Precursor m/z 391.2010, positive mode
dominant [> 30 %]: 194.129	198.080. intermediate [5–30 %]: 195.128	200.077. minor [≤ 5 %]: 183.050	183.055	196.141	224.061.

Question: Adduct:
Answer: [M+H]+
Question: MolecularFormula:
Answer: C19H27ClN6O
Question: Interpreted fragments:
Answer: 198.080 C9H13ClN3+, 194.129 C10H16N3O+
Question: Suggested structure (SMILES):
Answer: CC(C)CCc1cc(NC(=O)NC2CCN(c3ncccc3Cl)C2)n(C)n1
Question: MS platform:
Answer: Bruker timsTOF Pro 2
Question: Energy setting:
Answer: 20 eV
Question: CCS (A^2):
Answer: 203.1
